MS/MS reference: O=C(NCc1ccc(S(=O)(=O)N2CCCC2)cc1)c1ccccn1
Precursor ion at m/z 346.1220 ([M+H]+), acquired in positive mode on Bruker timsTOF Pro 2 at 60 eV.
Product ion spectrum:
over 30%: 118.066 160.113
5 to 30%: 91.055 117.058 119.074
up to 5%: 78.036 90.047 106.066 130.066 131.086 132.082 159.107
